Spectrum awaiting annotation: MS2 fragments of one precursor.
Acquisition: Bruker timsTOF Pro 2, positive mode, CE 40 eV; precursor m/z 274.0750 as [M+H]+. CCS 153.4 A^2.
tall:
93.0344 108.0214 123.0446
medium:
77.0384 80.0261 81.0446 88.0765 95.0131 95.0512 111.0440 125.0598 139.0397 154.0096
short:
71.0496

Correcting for [M+H]+, the parent compound comes out at 274.0750 - 1.0073 = 273.0677 Da.
Formula: C11H15NO5S, +2.3 ppm, RDBE 5 (one of 31 candidates at 10 ppm).
Peak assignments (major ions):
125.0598 C7H9O2+, loss of C4H7NO3S
123.0446 C7H7O2+, loss of C4H9NO3S
111.0440 C6H7O2+, loss of C5H9NO3S
108.0214 C6H4O2+, loss of C5H12NO3S
93.0344 C6H5O+, loss of C5H11NO4S
88.0765 C4H10NO+, loss of C7H6O4S
80.0261 C5H4O+, loss of C6H12NO4S
Substructures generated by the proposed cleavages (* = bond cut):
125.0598 *c1c(O)cccc1OC
123.0446 *c1c(O)cccc1OC
111.0440 *Oc1cccc(O)c1*
108.0214 *Oc1cccc(O)c1*
The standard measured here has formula C11H15NO5S and structure O(C)c1cccc(O)c1S(=O)(=O)NC1CCOC1.
